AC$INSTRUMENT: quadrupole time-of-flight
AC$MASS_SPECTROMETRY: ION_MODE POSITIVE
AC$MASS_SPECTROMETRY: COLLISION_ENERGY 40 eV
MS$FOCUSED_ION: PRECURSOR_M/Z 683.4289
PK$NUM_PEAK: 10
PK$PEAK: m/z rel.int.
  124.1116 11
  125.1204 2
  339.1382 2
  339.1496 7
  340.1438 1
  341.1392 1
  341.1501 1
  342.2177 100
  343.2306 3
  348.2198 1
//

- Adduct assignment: [2M+H]+
- Deduce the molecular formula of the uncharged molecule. C20H27N3O2
- Can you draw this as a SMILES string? C1c2cccc(NC(C)=O)c2CCN1C(=O)C1CC2CCCCC2N1
